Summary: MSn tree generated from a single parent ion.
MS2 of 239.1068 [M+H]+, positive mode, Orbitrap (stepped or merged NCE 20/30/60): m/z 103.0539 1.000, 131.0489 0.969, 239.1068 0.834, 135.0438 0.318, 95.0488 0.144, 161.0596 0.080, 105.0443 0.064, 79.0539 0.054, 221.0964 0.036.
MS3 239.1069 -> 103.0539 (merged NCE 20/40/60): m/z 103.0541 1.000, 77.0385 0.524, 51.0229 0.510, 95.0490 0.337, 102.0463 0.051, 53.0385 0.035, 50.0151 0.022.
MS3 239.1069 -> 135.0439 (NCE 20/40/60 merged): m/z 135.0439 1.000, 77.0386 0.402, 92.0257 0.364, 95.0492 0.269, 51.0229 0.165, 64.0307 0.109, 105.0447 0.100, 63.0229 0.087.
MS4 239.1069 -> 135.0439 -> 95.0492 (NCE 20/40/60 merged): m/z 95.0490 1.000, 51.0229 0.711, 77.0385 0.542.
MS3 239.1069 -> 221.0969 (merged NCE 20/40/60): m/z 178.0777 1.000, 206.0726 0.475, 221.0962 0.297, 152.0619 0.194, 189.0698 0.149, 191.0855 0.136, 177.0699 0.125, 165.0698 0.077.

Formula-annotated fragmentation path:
C16H15O2+ -(C8H8O2)-> C8H7+
C16H15O2+ -(C8H8)-> C8H7O2+ -(C2O)-> C6H7O+
C16H15O2+ -(H2O)-> C16H13O+
Deduce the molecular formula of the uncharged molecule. C16H14O2
Resolved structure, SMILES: C(=O)(C=Cc1ccccc1)c1ccc(OC)cc1
Name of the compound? 4'-Methoxychalcone
